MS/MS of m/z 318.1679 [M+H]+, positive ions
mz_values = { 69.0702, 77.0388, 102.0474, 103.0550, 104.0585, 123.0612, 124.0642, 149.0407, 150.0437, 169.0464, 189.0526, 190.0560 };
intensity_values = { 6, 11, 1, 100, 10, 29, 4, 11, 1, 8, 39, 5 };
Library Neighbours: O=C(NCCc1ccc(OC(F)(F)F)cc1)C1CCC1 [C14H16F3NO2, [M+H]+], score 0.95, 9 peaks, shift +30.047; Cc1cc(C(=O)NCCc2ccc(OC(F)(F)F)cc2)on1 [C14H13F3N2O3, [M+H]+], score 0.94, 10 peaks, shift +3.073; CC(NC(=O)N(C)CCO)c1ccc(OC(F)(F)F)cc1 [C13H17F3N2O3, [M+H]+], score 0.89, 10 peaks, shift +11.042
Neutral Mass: 317.1603
Formula: C16H22F3NO2
Rdbe: 5
Smiles: CC(NC1CC(C)OC(C)C1)c1ccccc1OC(F)(F)F
Instrument: Bruker timsTOF Pro 2
Collision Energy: 40 eV
Ccs: 168.6
